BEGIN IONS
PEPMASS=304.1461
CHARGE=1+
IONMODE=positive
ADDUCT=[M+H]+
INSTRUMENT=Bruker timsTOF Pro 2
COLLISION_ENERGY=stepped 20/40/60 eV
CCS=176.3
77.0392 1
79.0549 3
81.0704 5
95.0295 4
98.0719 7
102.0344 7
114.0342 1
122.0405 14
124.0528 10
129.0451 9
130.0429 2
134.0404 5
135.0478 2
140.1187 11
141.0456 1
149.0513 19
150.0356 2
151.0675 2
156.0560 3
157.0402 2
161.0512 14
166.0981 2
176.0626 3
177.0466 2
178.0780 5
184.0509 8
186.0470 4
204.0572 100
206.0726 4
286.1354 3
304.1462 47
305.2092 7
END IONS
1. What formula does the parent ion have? C16H19FN3O2+
2. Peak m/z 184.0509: C10H6N3O+
3. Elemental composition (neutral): C16H18FN3O2
4. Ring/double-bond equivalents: 9
5. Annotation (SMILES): CC(O)(C(=O)Nc1cnn(-c2ccccc2F)c1)C1CCC1
6. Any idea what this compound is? 2-cyclobutyl-N-[1-(2-fluorophenyl)-1H-pyrazol-4-yl]-2-hydroxypropanamide
